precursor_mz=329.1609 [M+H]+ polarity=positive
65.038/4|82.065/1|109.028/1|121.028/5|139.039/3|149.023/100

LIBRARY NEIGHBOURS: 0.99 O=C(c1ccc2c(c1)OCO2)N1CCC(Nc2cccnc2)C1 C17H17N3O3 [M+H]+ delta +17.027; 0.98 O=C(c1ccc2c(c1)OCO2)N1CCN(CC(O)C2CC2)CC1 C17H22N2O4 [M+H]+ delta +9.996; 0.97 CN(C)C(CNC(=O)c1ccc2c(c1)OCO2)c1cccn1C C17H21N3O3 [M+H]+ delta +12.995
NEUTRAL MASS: 328.1535
FORMULA: C17H20N4O3
FRAGMENTS: 149.023 C8H5O3+, 121.028 C7H5O2+, 65.038 C5H5+
SMILES: CCn1cnnc1C1CCN(C(=O)c2ccc3c(c2)OCO3)CC1
INSTRUMENT: Orbitrap ID-X
COLLISION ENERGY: NCE 60
